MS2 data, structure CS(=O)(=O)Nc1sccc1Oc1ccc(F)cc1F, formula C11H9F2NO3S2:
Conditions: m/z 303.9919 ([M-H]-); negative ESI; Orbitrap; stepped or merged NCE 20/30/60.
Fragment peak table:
{"mz_array": [63.962, 78.985, 84.975, 93.975, 111.986, 178.012, 205.000, 206.007, 220.023, 283.985, 303.991],
 "intensity_array": [55, 81, 11, 3, 6, 3, 6, 100, 4, 5, 25],
 "label": ["O2S-", "CH3O2S-", "", "C4NS-", "", "C9H5FNS-", "C10H4FNOS-", "C10H5FNOS-", "", "C11H7FNO3S2-", "C11H8F2NO3S2-"]}
